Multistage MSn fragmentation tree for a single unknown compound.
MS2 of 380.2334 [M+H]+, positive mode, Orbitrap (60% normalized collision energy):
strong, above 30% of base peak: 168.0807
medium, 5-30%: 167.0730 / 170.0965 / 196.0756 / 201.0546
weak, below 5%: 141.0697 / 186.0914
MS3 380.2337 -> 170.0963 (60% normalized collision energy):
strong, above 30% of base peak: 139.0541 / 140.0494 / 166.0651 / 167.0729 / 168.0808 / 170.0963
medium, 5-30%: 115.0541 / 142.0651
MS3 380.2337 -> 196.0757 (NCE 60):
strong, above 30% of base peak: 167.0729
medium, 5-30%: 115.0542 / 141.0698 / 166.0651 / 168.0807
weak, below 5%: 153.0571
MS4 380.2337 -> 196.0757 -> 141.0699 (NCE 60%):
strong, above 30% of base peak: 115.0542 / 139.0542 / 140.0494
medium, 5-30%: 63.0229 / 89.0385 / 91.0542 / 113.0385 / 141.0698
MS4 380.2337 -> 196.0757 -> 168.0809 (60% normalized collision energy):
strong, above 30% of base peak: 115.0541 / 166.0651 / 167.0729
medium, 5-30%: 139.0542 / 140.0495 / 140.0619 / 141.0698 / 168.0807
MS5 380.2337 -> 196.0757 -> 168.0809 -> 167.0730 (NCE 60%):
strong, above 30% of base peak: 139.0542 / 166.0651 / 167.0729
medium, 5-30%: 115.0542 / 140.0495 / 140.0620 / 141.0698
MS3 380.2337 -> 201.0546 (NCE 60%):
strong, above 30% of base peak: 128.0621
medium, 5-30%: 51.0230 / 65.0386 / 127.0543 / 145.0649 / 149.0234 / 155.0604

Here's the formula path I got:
C23H30N3O2+ -(C11H18N2O2)-> C12H12N+
C23H30N3O2+ -(C10H20N2O)-> C13H10NO+ -(C2HNO)-> C11H9+
C23H30N3O2+ -(C10H20N2O)-> C13H10NO+ -(CO)-> C12H10N+ -(H)-> C12H9N+
Question: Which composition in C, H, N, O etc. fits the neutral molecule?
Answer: C23H29N3O2
Question: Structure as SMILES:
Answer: CC(C)C(=O)NCC1CCCN(C(=O)c2c3c(nc4ccccc24)CCC3)C1
